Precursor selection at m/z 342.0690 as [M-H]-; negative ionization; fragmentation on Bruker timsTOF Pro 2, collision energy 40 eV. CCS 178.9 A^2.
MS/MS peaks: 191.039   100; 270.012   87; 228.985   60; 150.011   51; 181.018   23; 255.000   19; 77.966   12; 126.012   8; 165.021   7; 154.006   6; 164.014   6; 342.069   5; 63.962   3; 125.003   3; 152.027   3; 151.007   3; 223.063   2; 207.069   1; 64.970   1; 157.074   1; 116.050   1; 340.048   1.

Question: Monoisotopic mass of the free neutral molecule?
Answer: 343.0757
Question: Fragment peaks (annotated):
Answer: 270.012 C10H9ClN3O2S-, 255.000 C10H8ClN2O2S-, 191.039 C10H8ClN2-
Question: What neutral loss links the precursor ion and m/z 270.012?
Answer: C4H8O
Question: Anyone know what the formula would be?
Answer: C14H18ClN3O3S
Question: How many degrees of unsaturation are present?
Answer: 7
Question: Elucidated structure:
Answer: c1(-n2ncc(S(=O)(=O)NC(CC)CO)c2C)ccccc1Cl
Question: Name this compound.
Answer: 1-(2-chlorophenyl)-N-(1-hydroxybutan-2-yl)-5-methyl-1H-pyrazole-4-sulfonamide
